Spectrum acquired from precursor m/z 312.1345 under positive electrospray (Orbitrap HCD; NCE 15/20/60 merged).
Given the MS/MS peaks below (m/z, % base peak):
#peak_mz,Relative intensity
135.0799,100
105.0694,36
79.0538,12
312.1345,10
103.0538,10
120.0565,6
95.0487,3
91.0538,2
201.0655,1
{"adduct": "[M+H]+", "formula": "C17H17N3O3", "smiles": "COc1ccc(CCn2cc(-c3nc(C)no3)ccc2=O)cc1"}
